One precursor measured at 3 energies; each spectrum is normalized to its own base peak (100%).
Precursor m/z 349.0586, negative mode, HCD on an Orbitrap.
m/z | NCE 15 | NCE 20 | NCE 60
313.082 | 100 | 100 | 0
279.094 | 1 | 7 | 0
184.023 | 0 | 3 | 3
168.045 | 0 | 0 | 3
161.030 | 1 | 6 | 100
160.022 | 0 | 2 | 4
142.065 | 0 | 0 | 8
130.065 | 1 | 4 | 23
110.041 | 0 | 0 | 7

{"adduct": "[M+Cl]-", "fragments": "313.082 C17H14FN2OS-, 130.065 C9H8N-", "formula": "C17H15FN2OS", "smiles": "Cc1[nH]c2ccccc2c1SCC(=O)Nc1ccc(F)cc1"}
